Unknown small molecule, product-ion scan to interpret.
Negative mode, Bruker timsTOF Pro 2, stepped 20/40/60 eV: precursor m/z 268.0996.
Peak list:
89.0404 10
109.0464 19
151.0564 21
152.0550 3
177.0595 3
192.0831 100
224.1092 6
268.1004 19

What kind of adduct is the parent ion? [M-H]-
Precursor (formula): C13H15FNO4-
Which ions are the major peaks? 224.1092 C12H15FNO2-, 192.0831 C11H11FNO-, 109.0464 C7H6F-
So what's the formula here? C13H16FNO4
Rings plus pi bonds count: 6
Which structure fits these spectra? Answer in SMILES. COCC(C)(NC(=O)c1cc(C)cc(F)c1)C(=O)O
